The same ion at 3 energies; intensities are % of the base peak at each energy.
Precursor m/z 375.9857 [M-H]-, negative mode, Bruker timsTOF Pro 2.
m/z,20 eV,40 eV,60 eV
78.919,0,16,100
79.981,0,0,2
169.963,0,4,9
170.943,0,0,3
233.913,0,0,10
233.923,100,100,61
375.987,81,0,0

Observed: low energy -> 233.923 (C6H5BrNO2S-) base peak; high energy -> 78.919 (Br-) base peak.
{"fragments": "233.923 C6H5BrNO2S-; 78.919 Br-", "formula": "C13H16BrNO5S", "smiles": "O=C(O)C1(CNS(=O)(=O)c2ccc(Br)cc2)CCOCC1"}
